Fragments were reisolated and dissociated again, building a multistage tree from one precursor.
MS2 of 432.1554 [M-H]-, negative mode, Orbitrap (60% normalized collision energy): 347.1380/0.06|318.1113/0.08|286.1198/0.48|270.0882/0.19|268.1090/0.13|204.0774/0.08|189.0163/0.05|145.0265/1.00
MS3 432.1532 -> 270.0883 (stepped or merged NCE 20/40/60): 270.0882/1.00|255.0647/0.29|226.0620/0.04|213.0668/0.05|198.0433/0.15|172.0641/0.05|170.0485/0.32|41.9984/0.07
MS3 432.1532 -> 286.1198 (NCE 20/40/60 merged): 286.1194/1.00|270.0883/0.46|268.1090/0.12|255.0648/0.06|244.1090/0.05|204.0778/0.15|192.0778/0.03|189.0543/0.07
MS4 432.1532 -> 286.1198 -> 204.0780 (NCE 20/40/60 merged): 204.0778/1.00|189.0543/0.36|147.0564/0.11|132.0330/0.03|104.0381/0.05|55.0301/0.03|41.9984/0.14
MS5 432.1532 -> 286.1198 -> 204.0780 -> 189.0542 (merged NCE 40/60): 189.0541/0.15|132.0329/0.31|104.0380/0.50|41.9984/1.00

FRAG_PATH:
C22H21F3N3O3- -(C8H9F3)-> C14H12N3O3-
C22H21F3N3O3- -(C7H5F3)-> C15H16N3O3- -(C5H6O)-> C10H10N3O2- -(CH3)-> C9H7N3O2-
{"formula": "C22H22F3N3O3", "smiles": "Cn1c2c(c(=O)n(C)c1=O)C(c1ccc(C(F)(F)F)cc1)C1=C(CC(C)(C)CC1=O)N2"}
